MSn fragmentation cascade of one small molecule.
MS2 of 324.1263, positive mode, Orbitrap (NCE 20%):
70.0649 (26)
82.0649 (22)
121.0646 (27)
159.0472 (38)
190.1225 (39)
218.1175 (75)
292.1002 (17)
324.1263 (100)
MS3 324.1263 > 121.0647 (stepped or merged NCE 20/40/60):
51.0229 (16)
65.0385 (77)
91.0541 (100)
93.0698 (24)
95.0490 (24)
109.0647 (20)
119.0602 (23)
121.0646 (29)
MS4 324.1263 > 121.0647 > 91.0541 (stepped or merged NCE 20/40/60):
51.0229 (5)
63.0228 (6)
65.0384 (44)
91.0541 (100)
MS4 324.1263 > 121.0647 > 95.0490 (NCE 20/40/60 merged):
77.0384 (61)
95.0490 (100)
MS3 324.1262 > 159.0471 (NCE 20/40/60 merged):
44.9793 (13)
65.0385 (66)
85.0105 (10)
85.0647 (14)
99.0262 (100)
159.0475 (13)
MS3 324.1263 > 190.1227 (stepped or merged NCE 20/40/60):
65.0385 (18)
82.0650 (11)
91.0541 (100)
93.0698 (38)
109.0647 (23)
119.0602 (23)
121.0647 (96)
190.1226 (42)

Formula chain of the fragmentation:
C16H22NO4S+ -(C8H13NO3S)-> C8H9O+ -(CH2O)-> C7H7+
C16H22NO4S+ -(C8H13NO3S)-> C8H9O+ -(C2H2)-> C6H7O+
C16H22NO4S+ -(C9H11NO2)-> C7H11O2S+
C16H22NO4S+ -(C4H6O3S)-> C12H16NO+
Adduct	[M+H]+
Formula	C16H21NO4S
Smiles	COC(=O)CSC1CCN(C(=O)COc2ccc(C)cc2)C1
